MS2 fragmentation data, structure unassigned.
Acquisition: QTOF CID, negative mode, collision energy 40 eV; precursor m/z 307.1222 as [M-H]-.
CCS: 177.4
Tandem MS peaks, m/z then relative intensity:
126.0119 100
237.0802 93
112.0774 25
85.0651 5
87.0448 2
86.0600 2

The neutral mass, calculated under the [M-H]- assumption, is 307.1222 + 1.0073 = 308.1295 Da.
Accurate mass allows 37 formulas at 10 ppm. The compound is C16H21ClN2O2 (+1.0 ppm, 7 rings plus double bonds).
Can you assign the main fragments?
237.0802 C12H14ClN2O-, loss of C4H6O
126.0119 C6H5ClN-, loss of C10H15NO2
112.0774 C6H10NO-, loss of C10H10ClNO
85.0651 C5H9O-, loss of C11H11ClN2O
Bond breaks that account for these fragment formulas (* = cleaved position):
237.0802 *N1CCCC(C(=O)Nc2cccc(Cl)c2)C1
126.0119 *Nc1cccc(Cl)c1
Compound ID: 1-butanoyl-N-(3-chlorophenyl)piperidine-3-carboxamide; molecular formula C16H21ClN2O2; SMILES CCCC(=O)N1CCCC(C(=O)Nc2cccc(Cl)c2)C1
